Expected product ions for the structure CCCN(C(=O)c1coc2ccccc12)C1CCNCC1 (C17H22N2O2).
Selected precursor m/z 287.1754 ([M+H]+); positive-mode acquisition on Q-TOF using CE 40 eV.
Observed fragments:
+++, above 30% of base peak | 145.0293 [C9H5O2+] 84.0813 [C5H10N+]
++, 5-30% | 204.1024 [C12H14NO2+] 89.0390 [C7H5+]
+, below 5% | 119.0494 [C8H7O+] 82.0654 [C5H8N+]
